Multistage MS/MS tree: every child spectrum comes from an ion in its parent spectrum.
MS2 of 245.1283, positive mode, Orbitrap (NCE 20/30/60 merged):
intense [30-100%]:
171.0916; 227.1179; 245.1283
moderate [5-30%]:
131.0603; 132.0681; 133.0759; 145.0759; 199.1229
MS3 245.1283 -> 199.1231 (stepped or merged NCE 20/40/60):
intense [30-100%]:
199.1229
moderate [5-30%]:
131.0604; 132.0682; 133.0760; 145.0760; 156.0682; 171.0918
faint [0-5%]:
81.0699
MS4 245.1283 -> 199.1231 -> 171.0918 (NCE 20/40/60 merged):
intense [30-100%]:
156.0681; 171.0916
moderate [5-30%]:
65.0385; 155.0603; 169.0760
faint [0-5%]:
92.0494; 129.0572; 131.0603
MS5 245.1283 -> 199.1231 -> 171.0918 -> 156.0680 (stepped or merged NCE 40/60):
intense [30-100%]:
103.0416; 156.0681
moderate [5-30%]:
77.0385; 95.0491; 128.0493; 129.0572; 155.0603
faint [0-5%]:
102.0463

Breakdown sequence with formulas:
C14H17N2O2+ -(CH2O2)-> C13H15N2+ -(C2H4)-> C11H11N2+ -(CH3)-> C10H8N2+
Adduct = [M+H]+
Formula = C14H16N2O2
Smiles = O=C(O)C1CCCCC1c1nc2ccccc2[nH]1
